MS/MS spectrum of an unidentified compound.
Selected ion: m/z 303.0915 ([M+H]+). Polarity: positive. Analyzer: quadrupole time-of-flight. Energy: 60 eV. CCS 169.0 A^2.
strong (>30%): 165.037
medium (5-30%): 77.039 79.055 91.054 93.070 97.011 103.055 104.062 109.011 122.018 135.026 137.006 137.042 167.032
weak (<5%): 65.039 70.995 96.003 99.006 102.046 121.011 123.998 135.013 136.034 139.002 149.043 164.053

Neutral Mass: 302.0837
Precursor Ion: C14H15N4O2S+
Fragments: 137.042 C8H9S+, 109.011 C6H5S+, 97.011 C5H5S+
Formula: C14H14N4O2S
Rdbe: 10
Groups: thiophene
Smiles: Cc1nc(Cc2noc(-c3cc4c(s3)CCCC4)n2)no1
Name: 3-[(5-methyl-1,2,4-oxadiazol-3-yl)methyl]-5-(4,5,6,7-tetrahydro-1-benzothiophen-2-yl)-1,2,4-oxadiazole
